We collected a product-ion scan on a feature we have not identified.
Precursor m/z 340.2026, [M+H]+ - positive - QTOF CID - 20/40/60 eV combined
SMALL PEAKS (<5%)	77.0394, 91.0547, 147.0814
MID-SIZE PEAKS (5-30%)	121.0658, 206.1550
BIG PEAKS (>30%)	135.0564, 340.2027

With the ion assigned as [M+H]+, the free molecule has mass 340.2026 - 1.0073 = 339.1953.
29 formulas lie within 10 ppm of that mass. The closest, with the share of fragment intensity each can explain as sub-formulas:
C13H25N9S -0.1 ppm, 100%
C20H25N3O2 +1.9 ppm, 100%
C15H26ClN7 +4.4 ppm, 100%
C16H21N9 +9.8 ppm, 100%
Candidates C20H25N3O2 and C16H21N9 explain the spectrum equally; C20H25N3O2 is correct (+1.9 ppm, RDBE 10).
Assigned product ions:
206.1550 C13H20NO+, loss of C7H6N2O
135.0564 C7H7N2O+, loss of C13H19NO
121.0658 C8H9O+, loss of C12H17N3O
91.0547 C7H7+, loss of C13H19N3O2; benzyl/tropylium
77.0394 C6H5+, loss of C14H21N3O2; phenyl
Assign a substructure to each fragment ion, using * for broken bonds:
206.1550 *N1CCCC(Cc2ccccc2OC)C1
135.0564 *C(=O)c1n[nH]c2c1CCC2
121.0658 *Cc1ccccc1OC
91.0547 *Cc1ccccc1*
Annotation: COc1ccccc1CC1CCCN(C(=O)c2n[nH]c3c2CCC3)C1, C20H25N3O2
